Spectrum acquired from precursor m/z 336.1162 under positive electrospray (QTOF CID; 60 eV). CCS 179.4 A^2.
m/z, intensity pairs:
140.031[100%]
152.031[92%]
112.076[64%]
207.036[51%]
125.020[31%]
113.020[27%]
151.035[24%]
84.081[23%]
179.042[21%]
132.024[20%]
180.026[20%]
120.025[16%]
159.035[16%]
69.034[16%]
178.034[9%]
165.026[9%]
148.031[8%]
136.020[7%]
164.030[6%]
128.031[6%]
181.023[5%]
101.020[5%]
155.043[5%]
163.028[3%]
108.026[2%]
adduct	[M+H]+
fragments	207.036 C10H5F2N2O+, 179.042 C9H5F2N2+, 178.034 C9H4F2N2+, 159.035 C9H4FN2+, 113.020 C6H3F2+, 112.076 C6H10NO+, 84.081 C5H10N+, 69.034 C4H5O+
formula	C16H15F2N3O3
groups	ester; lactam; benzene ring; pyrazole; aryl fluoride
smiles	O=C(OCCN1CCCC1=O)c1cnn(-c2ccc(F)cc2F)c1
name	2-(2-oxopyrrolidin-1-yl)ethyl 1-(2,4-difluorophenyl)-1H-pyrazole-4-carboxylate
